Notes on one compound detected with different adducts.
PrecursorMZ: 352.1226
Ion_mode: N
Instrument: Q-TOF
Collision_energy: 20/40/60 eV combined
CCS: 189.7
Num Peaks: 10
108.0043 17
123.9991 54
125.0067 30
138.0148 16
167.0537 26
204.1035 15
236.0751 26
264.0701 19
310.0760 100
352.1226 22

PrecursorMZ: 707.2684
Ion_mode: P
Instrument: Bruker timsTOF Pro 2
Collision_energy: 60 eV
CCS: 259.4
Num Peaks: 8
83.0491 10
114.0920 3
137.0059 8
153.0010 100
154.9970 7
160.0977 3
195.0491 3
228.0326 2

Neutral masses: 353.1299 from 352.1226 as [M-H]-; 353.1306 from 707.2684 as [2M+H]+.
{"formula": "C17H23NO5S", "fragments": "from the [M-H]- precursor, 310.0760 C14H16NO5S-; 236.0751 C12H14NO2S-; 167.0537 C9H11OS-; 125.0067 C6H5OS-; 123.9991 C6H4OS-", "smiles": "OC(=O)CN(C(=O)c1ccc(S(=O)C(C)C)cc1)C1CCOCC1", "name": "2-[N-(oxan-4-yl)-1-[4-(propane-2-sulfinyl)phenyl]formamido]acetic acid"}
